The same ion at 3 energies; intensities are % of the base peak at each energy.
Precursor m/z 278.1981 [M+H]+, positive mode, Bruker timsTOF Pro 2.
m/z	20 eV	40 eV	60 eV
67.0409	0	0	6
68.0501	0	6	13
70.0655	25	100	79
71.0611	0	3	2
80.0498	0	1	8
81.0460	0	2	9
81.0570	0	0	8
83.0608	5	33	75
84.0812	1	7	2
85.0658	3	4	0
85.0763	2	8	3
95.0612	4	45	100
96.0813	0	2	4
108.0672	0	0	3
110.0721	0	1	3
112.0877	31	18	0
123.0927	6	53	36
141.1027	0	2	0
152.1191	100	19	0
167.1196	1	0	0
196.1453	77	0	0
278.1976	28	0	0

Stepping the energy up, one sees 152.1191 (C8H14N3+) lose its lead to 95.0612 (C5H7N2+).
{"fragments": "196.1453 C10H18N3O+; 152.1191 C8H14N3+; 123.0927 C7H11N2+; 112.0877 C5H10N3+; 95.0612 C5H7N2+; 83.0608 C4H7N2+; 70.0655 C4H8N+; 68.0501 C4H6N+", "formula": "C14H23N5O", "smiles": "CCCCc1nc(CNC(C)Cn2cc(C)cn2)no1"}
